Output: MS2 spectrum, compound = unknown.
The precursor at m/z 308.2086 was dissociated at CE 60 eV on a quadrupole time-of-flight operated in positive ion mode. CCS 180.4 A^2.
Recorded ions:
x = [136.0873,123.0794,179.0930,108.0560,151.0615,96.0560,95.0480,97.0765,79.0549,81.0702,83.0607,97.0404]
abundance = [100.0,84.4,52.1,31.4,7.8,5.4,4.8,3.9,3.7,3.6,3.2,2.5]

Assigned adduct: [M+H]+. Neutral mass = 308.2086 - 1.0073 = 307.2013 Da.
Exam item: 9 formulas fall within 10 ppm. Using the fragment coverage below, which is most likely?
C15H25N5O2 +1.6 ppm, 100%
C10H26ClN9 +4.4 ppm, 23%
C13H24F3N5 +9.6 ppm, 56%
m/z 97.0404 is explained by C15H25N5O2 as C4H5N2O+; no subformula of C13H24F3N5 matches it.
The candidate C15H25N5O2 wins on explained fragment intensity; error +1.6 ppm, RDBE 6.
My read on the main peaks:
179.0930 C8H11N4O+, loss of C7H15NO
151.0615 C6H7N4O+, loss of C9H19NO
136.0873 C7H10N3+, loss of C8H16N2O2
108.0560 C5H6N3+, loss of C10H20N2O2
96.0560 C4H6N3+, loss of C11H20N2O2
Fragment-to-structure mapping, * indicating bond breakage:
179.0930 *C(=O)NCCc1nnc2n1CCC2
136.0873 *CCc1nnc2n1CCC2
108.0560 *c1nnc2n1CCC2
Spectrum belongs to 3-{[1-(methoxymethyl)cyclobutyl]methyl}-1-(2-{5H,6H,7H-pyrrolo[2,1-c][1,2,4]triazol-3-yl}ethyl)urea (C15H25N5O2); structure given as COCC1(CNC(=O)NCCc2nnc3n2CCC3)CCC1.
